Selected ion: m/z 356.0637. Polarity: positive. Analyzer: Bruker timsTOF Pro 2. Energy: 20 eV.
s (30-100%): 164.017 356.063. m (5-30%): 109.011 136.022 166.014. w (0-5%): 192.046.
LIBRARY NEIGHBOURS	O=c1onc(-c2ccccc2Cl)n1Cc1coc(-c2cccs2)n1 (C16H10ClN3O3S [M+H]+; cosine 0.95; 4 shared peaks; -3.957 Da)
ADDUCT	[M+H]+
FORMULA	C16H13N5OS2
GROUPS	thioether, pyridine, thiophene
SMILES	Cn1c(SCc2coc(-c3cccs3)n2)nnc1-c1ccncc1
